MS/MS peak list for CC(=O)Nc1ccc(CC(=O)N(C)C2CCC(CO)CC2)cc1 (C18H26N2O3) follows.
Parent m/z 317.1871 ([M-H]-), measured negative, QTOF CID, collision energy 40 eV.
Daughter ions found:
mz;Int.;label
132.045;100;C8H6NO-
147.069;99;C9H9NO-
148.076;74;C9H10NO-
163.088;31;C9H11N2O-
174.058;25;C10H8NO2-
104.050;9;C7H6N-
106.066;8;C7H8N-
315.171;7;
Ion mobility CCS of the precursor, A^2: 174.2
